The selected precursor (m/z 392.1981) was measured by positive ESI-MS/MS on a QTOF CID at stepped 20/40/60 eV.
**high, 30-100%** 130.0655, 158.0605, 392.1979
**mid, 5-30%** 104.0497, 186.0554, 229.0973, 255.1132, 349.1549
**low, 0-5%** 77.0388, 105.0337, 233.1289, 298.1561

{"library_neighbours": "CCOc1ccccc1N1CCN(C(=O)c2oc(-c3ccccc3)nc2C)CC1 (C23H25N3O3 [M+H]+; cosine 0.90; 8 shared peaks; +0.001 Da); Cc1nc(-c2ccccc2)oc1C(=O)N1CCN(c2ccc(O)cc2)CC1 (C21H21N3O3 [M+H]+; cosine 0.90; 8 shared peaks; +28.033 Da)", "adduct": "[M+H]+", "neutral_mass": "391.1896", "formula": "C23H25N3O3", "diagnostic_ions": "77.0388 = phenyl", "smiles": "Cc1nc(-c2ccccc2)oc1C(=O)N1CCN(CCOc2ccccc2)CC1", "name": "1-(4-methyl-2-phenyl-1,3-oxazole-5-carbonyl)-4-(2-phenoxyethyl)piperazine"}
